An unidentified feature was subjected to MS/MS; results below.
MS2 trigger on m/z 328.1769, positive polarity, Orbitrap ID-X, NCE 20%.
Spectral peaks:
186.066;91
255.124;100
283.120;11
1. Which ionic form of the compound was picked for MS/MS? [M+H]+
2. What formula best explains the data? C17H21N5O2
3. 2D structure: C(c1ccc(C(=O)N2CCCC2C(=O)N(C)C)cc1)n1cncn1
